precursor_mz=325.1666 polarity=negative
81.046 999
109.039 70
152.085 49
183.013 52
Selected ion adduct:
[M-H]-
Molecular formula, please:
C18H22N4O2
What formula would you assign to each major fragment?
152.085 C7H10N3O-; 81.046 C4H5N2-
Report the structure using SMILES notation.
CC(=O)N1CCc2ccccc2C1CC(=O)NCc1cncn1C
Instrument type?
Bruker timsTOF Pro 2
Energy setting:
60 eV
Collision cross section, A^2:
181.2
